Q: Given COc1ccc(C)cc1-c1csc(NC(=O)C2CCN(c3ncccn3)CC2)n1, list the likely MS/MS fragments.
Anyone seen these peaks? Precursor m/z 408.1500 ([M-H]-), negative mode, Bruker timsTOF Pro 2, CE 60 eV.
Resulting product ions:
M/Z;I
94.0404;5.3
162.0145;2.6
171.0562;3.2
187.0332;12.2
230.1044;100.0
